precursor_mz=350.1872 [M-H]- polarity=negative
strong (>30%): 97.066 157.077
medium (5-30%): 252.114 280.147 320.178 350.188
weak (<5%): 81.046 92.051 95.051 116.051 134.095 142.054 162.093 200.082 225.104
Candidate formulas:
C21H25N3O2 (-0.6 ppm), C13H29N5O4S (+1.3 ppm), C15H31Cl2N5 (-3.3 ppm), C15H27F2N3O4 (-7.1 ppm); 30 CHNOPSFCl formulas within 10 ppm
Which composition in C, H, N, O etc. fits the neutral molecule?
C21H25N3O2
Which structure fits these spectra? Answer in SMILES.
Cc1ccn(-c2ccc(C(=O)NC3C4CCOC4C34CCCC4)cc2)n1
Instrument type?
Bruker timsTOF Pro 2
Which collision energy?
40 eV
Collision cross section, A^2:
196.6
